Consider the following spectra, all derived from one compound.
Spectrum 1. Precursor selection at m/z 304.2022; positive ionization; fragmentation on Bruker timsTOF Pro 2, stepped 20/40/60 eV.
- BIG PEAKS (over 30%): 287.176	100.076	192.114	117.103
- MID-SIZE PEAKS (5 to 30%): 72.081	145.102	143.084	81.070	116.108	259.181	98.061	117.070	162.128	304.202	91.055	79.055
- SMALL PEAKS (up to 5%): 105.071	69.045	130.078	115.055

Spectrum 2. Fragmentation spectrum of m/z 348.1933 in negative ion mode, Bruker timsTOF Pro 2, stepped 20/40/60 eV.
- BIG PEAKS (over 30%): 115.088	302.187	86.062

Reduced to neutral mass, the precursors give 303.1949 from 304.2022 as [M+H]+; 303.1951 from 348.1933 as [M+HCOO]-.
1. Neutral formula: C17H25N3O2
2. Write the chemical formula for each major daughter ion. from the [M+HCOO]- precursor, 302.187 C17H24N3O2-, 115.088 C5H11N2O-, 86.062 C4H8NO-
3. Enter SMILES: CC1(CNC(=O)NCC(C)(C)C(N)=O)Cc2ccccc2C1
